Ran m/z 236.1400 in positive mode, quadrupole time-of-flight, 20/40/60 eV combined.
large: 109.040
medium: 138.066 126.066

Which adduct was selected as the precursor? [M+H-H2O]+
Calc. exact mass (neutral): 253.1426
Which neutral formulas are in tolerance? C9H20FN3O4 (-2.0 ppm), C12H19N3O3 (+2.6 ppm), C7H20ClN7O (+5.9 ppm), C12H19F4N (-8.2 ppm), C12H22ClF2N (+9.5 ppm); 9 CHNOPSFCl formulas within 10 ppm
Provide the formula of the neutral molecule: C12H19N3O3
Give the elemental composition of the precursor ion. C12H18N3O2+
Hydrogen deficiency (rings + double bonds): 5
Which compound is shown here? 2-ethyl-2-{[(5-methyl-1H-pyrazol-3-yl)formamido]methyl}butanoic acid
Which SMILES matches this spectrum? CCC(CC)(CNC(=O)c1cc(C)[nH]n1)C(=O)O
